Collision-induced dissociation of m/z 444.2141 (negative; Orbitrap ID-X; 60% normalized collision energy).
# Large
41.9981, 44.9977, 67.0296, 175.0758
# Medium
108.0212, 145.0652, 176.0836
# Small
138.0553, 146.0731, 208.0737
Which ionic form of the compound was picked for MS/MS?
[M+HCOO]-
Elemental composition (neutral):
C22H29N3O4
Assign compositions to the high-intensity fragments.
176.0836 C9H10N3O-; 175.0758 C11H11O2-; 146.0731 C8H8N3-; 145.0652 C10H9O-; 67.0296 C3H3N2-; 41.9981 CNO-
Fingerprint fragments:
41.9981 = cyanate
Which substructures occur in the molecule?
amide; alcohol; methoxy; benzene ring; imidazole
Give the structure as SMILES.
C1(C(=O)NC2CC(Cn3ccnc3)CC2O)(c2ccc(OC)cc2)CCOCC1
